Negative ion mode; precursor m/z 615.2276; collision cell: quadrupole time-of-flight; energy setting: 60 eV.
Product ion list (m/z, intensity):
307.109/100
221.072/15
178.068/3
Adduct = [2M-H]-
Formula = C15H17FN2O4
Smiles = CC(CNC(=O)c1cc(N2CCCC2=O)ccc1F)C(=O)O
